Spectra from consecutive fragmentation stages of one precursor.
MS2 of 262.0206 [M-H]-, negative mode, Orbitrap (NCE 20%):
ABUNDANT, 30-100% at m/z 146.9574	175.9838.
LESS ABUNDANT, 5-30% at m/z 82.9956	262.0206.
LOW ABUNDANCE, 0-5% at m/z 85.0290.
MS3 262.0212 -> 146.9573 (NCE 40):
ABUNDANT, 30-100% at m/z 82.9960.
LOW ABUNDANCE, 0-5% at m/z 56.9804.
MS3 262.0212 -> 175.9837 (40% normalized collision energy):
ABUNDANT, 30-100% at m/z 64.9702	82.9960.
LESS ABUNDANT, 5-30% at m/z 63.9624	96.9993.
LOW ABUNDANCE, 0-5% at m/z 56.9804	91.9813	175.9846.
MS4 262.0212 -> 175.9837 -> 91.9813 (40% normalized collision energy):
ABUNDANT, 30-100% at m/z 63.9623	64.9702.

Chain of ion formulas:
C9H12NO4S2- -(C5H9NO2)-> C4H3O2S2-
C9H12NO4S2- -(C4H6O2)-> C5H6NO2S2- -(C4H4S)-> CH2NO2S-
formula: C9H13NO4S2
smiles: c1ccsc1S(=O)(=O)N(C)C(C)(C)C(=O)O
